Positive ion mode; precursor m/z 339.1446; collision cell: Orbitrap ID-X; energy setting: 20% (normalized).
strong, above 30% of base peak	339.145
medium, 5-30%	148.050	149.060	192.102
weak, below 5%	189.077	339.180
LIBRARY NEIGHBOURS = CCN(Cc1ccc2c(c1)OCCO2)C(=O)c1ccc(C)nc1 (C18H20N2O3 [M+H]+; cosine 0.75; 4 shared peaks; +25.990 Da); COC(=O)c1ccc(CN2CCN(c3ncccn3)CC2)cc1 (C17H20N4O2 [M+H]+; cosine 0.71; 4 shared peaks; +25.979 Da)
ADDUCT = [M+H]+
NEUTRAL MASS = 338.1379
FORMULA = C18H18N4O3
SMILES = CCN(Cc1ccc2c(c1)OCCO2)C(=O)c1cnc2nc[nH]c2c1
